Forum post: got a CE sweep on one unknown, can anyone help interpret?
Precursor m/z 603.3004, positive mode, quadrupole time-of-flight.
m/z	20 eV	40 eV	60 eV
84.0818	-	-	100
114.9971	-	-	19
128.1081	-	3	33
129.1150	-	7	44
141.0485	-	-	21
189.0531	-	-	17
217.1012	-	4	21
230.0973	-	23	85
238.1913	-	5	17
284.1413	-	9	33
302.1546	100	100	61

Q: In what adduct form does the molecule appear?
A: [2M+H]+
Q: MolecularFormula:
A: C13H23N3O3S
Q: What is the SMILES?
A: CC1CN(S(=O)(=O)c2cn(C(C)C)cn2)CC(C)(C)O1
